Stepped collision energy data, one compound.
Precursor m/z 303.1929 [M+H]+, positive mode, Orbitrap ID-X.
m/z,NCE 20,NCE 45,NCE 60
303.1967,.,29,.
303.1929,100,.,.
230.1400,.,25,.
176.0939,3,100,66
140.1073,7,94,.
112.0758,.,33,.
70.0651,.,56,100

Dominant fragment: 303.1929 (C15H23N6O+) at low energy, 70.0651 (C4H8N+) at high energy.
1. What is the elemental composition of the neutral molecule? C15H22N6O
2. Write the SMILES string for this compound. CC(=O)N(C)C1CCN(c2c(C)c(C)nc3ncnn23)CC1
